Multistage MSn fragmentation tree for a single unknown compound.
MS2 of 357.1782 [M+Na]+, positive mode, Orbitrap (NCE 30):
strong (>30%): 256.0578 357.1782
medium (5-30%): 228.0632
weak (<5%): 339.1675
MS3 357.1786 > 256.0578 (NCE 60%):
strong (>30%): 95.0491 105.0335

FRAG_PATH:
C18H26N2NaO4+ -(C6H15N)-> C12H11NNaO4+
Q: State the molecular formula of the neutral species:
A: C18H26N2O4
Q: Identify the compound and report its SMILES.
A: CCCN(CCC)C(=O)C(CCC(=O)O)NC(=O)c1ccccc1
Q: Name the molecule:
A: proglumide
